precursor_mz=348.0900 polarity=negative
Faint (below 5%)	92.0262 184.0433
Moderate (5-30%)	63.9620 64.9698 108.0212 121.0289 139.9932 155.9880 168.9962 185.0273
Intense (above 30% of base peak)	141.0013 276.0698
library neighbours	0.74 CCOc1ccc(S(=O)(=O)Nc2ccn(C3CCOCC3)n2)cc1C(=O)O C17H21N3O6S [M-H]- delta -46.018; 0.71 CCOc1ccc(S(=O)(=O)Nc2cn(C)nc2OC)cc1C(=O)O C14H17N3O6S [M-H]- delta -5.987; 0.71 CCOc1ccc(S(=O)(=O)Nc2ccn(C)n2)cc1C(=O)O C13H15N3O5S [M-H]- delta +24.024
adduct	[M-H]-
formula	C17H19NO5S
rdbe	9
groups	carboxylic acid, sulfonamide, benzene ring
smiles	CCOc1ccc(S(=O)(=O)N(C)Cc2ccccc2)cc1C(=O)O
instrument	Orbitrap ID-X
collision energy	NCE 15/20/60 merged
